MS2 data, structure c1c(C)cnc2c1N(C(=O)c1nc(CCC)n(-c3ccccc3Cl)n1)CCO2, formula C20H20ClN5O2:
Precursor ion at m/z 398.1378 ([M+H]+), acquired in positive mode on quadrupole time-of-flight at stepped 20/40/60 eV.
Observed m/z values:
	99.0002		17
	111.0002		15
	135.0562		4
	139.0064		7
	151.0064		53
	177.0670		2
	179.0015		6
	222.0800		4
	248.0597		100
	264.0906		6
	266.0699		7
	398.1387		88
